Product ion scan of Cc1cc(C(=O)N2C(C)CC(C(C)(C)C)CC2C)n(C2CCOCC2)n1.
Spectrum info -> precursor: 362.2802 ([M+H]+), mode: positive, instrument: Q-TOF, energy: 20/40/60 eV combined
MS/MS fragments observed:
large (above 30% of base peak): 109.0400 [C5H5N2O+] 362.2807 [C21H36N3O2+]. medium (5-30%): 123.0557 [C6H7N2O+] 126.0665 152.0824 [C7H10N3O+] 170.1911 [C11H24N+] 182.1911 278.2231 [C16H28N3O+] 290.2226 [C17H28N3O+]. small (below 5%): 69.0700 [C5H9+] 83.0857 [C6H11+] 97.1013 [C7H13+].
